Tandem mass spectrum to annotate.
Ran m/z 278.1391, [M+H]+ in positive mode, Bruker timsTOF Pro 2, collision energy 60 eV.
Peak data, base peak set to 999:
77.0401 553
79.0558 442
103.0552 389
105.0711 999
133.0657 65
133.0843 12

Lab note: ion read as [M+H]+, so M = 278.1391 - 1.0073 = 277.1318 Da.
Accurate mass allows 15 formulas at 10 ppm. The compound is C15H19NO4 (+1.5 ppm, 7 rings plus double bonds).
Working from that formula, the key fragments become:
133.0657 C9H9O+, loss of C6H11NO3
105.0711 C8H9+, loss of C7H11NO4
103.0552 C8H7+, loss of C7H13NO4
79.0558 C6H7+, loss of C9H13NO4
77.0401 C6H5+, loss of C9H15NO4; phenyl
Which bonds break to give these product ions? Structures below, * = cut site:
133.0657 *C(=O)c1cc(C)ccc1C
105.0711 *c1cc(C)ccc1C
103.0552 *c1cc(C)ccc1C
Solution: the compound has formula C15H19NO4 and SMILES C1CN(C(=O)c2cc(C)ccc2C)CC(CC(=O)O)O1.
